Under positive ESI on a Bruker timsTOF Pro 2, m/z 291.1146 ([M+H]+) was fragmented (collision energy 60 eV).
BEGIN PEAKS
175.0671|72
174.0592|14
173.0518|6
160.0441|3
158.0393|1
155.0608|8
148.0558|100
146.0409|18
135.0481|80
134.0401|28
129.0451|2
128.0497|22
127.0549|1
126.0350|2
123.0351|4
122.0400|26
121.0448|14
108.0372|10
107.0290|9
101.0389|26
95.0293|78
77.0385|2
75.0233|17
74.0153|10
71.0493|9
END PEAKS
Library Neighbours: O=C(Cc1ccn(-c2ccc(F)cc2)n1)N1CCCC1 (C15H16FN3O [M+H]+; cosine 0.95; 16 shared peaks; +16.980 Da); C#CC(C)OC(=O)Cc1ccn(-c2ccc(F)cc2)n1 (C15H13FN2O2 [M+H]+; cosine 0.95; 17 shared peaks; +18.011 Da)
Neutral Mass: 290.1067
Candidate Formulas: C8H21ClFN4O2P (-0.5 ppm), C15H15FN2O3 (+2.3 ppm), C7H19FN4O5S (+4.5 ppm), C11H19F4O2P (+5.0 ppm), C23H14 (-7.7 ppm); 40 CHNOPSFCl formulas within 10 ppm
Formula: C15H15FN2O3
Fragments: 175.0671 C10H8FN2+, 174.0592 C10H7FN2+, 146.0409 C9H5FN+, 128.0497 C9H6N+, 95.0293 C6H4F+, 75.0233 C6H3+, 74.0153 C6H2+, 71.0493 C4H7O+
Rdbe: 9
Smiles: O=C(Cc1ccn(-c2ccc(F)cc2)n1)OC1CCOC1
